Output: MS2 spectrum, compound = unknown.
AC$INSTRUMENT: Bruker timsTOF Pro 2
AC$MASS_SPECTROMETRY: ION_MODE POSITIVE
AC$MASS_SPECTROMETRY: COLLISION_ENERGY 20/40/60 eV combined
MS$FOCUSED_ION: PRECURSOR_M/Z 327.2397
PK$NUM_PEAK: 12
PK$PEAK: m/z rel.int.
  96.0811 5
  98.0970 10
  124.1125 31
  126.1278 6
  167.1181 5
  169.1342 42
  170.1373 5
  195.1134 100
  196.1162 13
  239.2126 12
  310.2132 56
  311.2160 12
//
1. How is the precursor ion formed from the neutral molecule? [M+H]+
2. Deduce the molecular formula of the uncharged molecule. C16H30N4O3
3. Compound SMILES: CC1CN(CC2CCN(C(C)C(=O)NC(N)=O)CC2)CC(C)O1
